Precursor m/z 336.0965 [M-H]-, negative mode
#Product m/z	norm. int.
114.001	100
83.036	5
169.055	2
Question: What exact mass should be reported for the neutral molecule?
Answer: 337.1031
Question: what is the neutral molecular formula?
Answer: C14H19N5OS2
Question: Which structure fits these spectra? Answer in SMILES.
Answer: CC(C)C(Sc1nnc(N)[nH]1)C(=O)N1CCc2sccc2C1
Question: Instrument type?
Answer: Bruker timsTOF Pro 2
Question: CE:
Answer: 60 eV
Question: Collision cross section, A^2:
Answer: 179.6
